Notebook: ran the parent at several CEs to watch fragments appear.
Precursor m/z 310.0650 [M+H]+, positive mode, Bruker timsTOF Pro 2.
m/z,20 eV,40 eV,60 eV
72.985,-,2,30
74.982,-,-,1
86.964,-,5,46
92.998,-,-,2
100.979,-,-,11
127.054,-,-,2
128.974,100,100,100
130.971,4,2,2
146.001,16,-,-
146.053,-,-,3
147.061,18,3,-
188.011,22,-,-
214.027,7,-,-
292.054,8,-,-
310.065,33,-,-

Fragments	188.011 C7H7ClNO3+, 147.061 C10H8F+, 72.985 C3H2Cl+
Formula	C15H13ClFNO3
Smiles	O=C(c1ccoc1Cl)N1CC(O)CC1c1ccc(F)cc1
Name	1-(2-chlorofuran-3-carbonyl)-5-(4-fluorophenyl)pyrrolidin-3-ol
